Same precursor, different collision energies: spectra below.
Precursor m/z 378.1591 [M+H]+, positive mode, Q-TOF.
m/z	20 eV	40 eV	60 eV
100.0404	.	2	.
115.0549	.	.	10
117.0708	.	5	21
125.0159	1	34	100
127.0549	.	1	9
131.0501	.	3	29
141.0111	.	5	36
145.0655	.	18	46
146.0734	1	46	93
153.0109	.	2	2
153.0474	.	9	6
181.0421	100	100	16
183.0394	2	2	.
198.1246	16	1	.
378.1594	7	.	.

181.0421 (C10H10ClO+) rules the low-energy spectrum, and 125.0159 (C7H6Cl+) rules the high-energy one.
Fragments: 198.1246 C9H16N3O2+, 181.0421 C10H10ClO+, 145.0655 C10H9O+, 141.0111 C7H6ClO+, 131.0501 C9H7O+, 125.0159 C7H6Cl+, 117.0708 C9H9+, 115.0549 C9H7+
Formula: C19H24ClN3O3
Smiles: CC(C)(C)c1noc(CCC(=O)NC2CCCOc3cc(Cl)ccc32)n1
Name: 3-(3-tert-butyl-1,2,4-oxadiazol-5-yl)-N-(8-chloro-2,3,4,5-tetrahydro-1-benzoxepin-5-yl)propanamide
